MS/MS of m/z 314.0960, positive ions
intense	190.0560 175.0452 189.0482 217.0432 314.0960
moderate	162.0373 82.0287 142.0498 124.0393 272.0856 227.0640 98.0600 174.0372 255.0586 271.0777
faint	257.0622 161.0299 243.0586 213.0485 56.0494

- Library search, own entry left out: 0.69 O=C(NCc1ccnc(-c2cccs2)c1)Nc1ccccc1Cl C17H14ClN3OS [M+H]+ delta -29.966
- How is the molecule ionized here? [M+H]+
- Formulas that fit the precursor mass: C16H15N3O2S (+0.7 ppm), C13H19ClF3NS (+2.7 ppm), C13H16FN3O3S (-2.9 ppm); 25 CHNOPSFCl formulas within 5 ppm
- Formula: C16H15N3O2S
- Substructure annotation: amide, pyridine, thiophene
- What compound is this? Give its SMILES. Cc1noc(C)c1C(=O)NCc1ccnc(-c2cccs2)c1
- Instrument: Orbitrap ID-X
- Collision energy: NCE 45
